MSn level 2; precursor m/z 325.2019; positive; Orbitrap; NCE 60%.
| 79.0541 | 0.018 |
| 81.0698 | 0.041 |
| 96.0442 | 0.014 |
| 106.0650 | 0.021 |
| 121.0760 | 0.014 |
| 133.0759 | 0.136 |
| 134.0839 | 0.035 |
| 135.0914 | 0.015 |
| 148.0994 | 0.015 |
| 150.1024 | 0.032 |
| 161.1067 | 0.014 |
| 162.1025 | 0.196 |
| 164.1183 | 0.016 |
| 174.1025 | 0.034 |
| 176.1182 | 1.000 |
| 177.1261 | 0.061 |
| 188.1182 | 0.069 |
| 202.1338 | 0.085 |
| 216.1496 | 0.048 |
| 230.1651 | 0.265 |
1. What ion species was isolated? [M+H]+
2. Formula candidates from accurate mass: C15H29FO6 (-0.6 ppm), C11H28N6O3S (+0.8 ppm), C19H24N4O (-1.2 ppm), C18H28O5 (+2.9 ppm); 12 CHNOPSFCl formulas within 5 ppm
3. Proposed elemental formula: C19H24N4O
4. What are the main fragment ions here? 230.1651 C14H20N3+, 216.1496 C13H18N3+, 202.1338 C12H16N3+, 188.1182 C11H14N3+, 177.1261 C10H15N3+, 176.1182 C10H14N3+, 162.1025 C9H12N3+, 133.0759 C8H9N2+
5. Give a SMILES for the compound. c1cnccc1OCC1CCCN(c2nc(C)nc3c2CCC3)C1
